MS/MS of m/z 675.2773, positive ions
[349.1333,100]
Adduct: [2M+Na]+
Formula: C19H19FN2O2
Instrument: Bruker timsTOF Pro 2
Collision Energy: 20 eV
Ccs: 250.6
